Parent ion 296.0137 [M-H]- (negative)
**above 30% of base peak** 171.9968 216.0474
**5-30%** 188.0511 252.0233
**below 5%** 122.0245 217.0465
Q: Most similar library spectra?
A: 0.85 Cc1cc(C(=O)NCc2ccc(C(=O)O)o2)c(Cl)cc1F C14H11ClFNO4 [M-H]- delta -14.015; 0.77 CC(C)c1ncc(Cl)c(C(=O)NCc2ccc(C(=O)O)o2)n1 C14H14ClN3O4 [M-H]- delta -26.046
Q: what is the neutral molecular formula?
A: C13H9ClFNO4
Q: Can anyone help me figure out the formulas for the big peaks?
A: 252.0233 C12H8ClFNO2-; 216.0474 C12H7FNO2-; 188.0511 C11H7FNO-; 171.9968 C7H4ClFNO-
Q: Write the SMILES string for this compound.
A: c1(CNC(=O)c2cccc(F)c2Cl)ccc(C(=O)O)o1
Q: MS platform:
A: Bruker timsTOF Pro 2
Q: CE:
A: 20 eV
Q: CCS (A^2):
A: 165.5
